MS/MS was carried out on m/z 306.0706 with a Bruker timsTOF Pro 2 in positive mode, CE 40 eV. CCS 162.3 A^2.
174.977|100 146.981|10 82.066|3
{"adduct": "[M+H]+", "neutral_mass": "305.0630", "formula": "C13H14ClF2NO3", "smiles": "COC1CC(CO)N(C(=O)c2cc(F)c(Cl)cc2F)C1"}
